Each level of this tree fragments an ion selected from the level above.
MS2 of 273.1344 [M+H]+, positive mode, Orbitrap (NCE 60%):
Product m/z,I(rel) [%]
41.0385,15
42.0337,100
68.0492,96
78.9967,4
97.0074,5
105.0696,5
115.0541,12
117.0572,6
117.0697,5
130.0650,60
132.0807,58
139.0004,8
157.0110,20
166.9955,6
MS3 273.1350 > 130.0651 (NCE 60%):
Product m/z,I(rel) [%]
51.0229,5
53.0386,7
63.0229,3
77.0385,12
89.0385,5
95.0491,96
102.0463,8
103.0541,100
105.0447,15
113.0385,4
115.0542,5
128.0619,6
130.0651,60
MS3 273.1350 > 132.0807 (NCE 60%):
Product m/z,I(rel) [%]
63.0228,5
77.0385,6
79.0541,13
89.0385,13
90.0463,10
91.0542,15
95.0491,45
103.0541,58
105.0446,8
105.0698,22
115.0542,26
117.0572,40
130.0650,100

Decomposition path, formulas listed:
C14H17N4O2+ -(C5H9N3O2)-> C9H8N+
C14H17N4O2+ -(C5H7N3O2)-> C9H10N+
1. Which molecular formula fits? C14H16N4O2
2. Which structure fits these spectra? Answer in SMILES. Cn1cc(CN2Cc3ccccc3CC2C(=O)O)nn1
